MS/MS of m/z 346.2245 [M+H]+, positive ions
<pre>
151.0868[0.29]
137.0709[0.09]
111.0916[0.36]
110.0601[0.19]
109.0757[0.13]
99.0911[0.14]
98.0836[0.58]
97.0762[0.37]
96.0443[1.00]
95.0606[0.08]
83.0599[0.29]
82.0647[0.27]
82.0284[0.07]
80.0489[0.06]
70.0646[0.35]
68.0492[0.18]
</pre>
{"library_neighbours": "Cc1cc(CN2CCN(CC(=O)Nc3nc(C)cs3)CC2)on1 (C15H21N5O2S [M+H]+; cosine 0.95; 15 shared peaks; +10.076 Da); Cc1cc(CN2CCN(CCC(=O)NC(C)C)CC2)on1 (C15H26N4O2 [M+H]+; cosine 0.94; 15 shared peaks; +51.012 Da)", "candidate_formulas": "C9H29FN9O2P (+1.8 ppm), C18H27N5O2 (+2.2 ppm), C15H31ClF3N3 (+3.9 ppm); 19 CHNOPSFCl formulas within 10 ppm", "formula": "C18H27N5O2", "fragments": "151.0868 C8H11N2O+; 111.0916 C6H11N2+; 98.0836 C5H10N2+; 97.0762 C5H9N2+; 96.0443 C5H6NO+; 83.0599 C4H7N2+; 82.0647 C5H8N+; 70.0646 C4H8N+", "smiles": "Cc1cc(CN2CCN(CC3CCOC3c3ccnn3C)CC2)on1", "instrument": "Bruker timsTOF Pro 2", "collision_energy": "60 eV", "ccs": "173.6"}
